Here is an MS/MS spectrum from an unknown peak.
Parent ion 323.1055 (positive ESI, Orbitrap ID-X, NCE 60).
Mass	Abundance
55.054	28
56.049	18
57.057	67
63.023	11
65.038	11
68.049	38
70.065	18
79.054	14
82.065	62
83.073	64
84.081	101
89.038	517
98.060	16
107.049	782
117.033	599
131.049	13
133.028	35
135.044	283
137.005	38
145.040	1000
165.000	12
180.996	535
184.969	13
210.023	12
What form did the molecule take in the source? [M+H]+
Determine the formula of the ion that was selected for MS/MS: C15H19N2O4S+
Assign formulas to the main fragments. 180.996 C8H5O3S+; 117.033 C8H5O+; 107.049 C7H7O+; 89.038 C7H5+; 84.081 C5H10N+; 83.073 C5H9N+; 82.065 C5H8N+; 57.057 C3H7N+
What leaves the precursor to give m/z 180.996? C7H14N2O
Do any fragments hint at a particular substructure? 84.081 = tetrahydropyridinium (piperidine type)
Predicted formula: C15H18N2O4S
Anyone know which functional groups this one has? amide, sulfonamide, benzene ring, piperidine, furan
Enter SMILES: CNC(=O)C1CCCN(S(=O)(=O)c2cccc3ccoc23)C1
